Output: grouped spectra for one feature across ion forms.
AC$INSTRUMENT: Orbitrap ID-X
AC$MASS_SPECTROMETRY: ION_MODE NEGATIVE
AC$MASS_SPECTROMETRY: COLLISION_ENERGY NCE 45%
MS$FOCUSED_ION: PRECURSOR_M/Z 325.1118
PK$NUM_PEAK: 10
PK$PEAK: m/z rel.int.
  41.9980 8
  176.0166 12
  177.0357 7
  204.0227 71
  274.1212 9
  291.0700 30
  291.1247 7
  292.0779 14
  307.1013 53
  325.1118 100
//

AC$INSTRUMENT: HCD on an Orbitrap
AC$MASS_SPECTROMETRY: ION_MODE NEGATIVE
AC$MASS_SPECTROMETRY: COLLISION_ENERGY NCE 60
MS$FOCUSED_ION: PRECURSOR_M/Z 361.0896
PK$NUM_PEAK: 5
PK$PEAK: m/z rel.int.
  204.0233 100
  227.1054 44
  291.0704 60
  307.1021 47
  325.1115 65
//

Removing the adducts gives 326.1191 from 325.1118 as [M-H]-; 326.1202 from 361.0896 as [M+Cl]-.
From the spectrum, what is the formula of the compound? C17H18N4OS
Which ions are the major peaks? from the [M-H]- precursor, 307.1013 C17H15N4S-; 292.0779 C16H12N4S-; 291.0700 C16H11N4S-; 204.0227 C9H6N3OS-; 41.9980 CNO-
Identified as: 3-(DIMETHYLAMINO)-N-[2-METHYL-5-(1H-PYRAZOL-5-YL)THIOPHEN-3-YL]BENZAMIDE
Tentative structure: Cc1sc(-c2ccn[nH]2)cc1NC(=O)c1cccc(N(C)C)c1
